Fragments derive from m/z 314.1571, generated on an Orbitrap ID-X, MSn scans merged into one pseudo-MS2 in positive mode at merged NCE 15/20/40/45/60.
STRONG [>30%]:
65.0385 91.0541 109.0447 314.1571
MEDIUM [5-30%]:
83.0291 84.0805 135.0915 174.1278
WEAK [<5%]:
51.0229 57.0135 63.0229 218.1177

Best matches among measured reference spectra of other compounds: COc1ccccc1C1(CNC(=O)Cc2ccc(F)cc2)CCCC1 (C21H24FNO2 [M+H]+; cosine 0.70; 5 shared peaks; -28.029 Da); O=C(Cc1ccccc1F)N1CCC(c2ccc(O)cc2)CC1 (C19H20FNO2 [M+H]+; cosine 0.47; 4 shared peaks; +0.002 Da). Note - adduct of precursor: [M+H]+. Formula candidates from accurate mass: C19H23NOS (-0.7 ppm), C11H27N3O3S2 (+1.4 ppm), C10H23N3O8 (+4.2 ppm), C16H24FNO2S (-4.3 ppm); 12 CHNOPSFCl formulas within 5 ppm. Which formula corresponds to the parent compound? C19H23NOS. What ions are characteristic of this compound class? 91.0541 = benzyl/tropylium; 84.0805 = tetrahydropyridinium (piperidine type). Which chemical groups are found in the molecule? tertiary amine; thioether; benzene ring; piperidine. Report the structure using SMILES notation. CSc1ccc(OC2CCN(Cc3ccccc3)CC2)cc1.
